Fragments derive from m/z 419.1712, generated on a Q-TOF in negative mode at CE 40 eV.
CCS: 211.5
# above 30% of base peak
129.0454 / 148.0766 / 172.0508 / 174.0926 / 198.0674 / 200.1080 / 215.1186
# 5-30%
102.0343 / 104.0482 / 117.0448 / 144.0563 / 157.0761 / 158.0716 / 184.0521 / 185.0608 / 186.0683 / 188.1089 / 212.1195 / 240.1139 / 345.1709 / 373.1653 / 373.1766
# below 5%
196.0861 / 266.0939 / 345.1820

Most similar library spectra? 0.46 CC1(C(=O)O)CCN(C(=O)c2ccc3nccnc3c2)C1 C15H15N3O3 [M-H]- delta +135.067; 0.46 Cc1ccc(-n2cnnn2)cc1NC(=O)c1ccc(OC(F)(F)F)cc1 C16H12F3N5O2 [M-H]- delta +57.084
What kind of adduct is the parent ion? [M+HCOO]-
Possible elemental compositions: C16H33Cl2FN2S (+1.2 ppm), C14H29ClF2N4OS (+3.0 ppm), C22H22N4O2 (-3.4 ppm), C14H31FN2O4S2 (+5.5 ppm); 80 CHNOPSFCl formulas within 10 ppm
Elemental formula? C22H22N4O2
Can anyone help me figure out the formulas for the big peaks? 215.1186 C13H15N2O-; 198.0674 C11H8N3O-; 172.0508 C9H6N3O-; 148.0766 C9H10NO-; 129.0454 C8H5N2-
What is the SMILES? O=C(NCc1ccccc1)C1CCN(C(=O)c2cnc3ccccc3n2)CC1
